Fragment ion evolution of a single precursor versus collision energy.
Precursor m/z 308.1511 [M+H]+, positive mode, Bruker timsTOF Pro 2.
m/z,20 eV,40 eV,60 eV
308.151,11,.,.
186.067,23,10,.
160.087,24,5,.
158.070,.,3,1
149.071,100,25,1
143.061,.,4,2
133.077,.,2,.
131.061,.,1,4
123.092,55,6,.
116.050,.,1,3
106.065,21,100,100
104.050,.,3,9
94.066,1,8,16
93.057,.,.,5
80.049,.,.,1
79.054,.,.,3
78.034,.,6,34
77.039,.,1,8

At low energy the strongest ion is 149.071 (C8H9N2O+), but at high energy 106.065 (C7H8N+) outgrows it.
Fragments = 186.067 C10H8N3O+; 160.087 C9H10N3+; 149.071 C8H9N2O+; 123.092 C7H11N2+; 106.065 C7H8N+; 94.066 C6H8N+; 78.034 C5H4N+
Formula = C17H17N5O
Smiles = O=C(NCCc1ccccn1)Nc1cnn(-c2ccccc2)c1
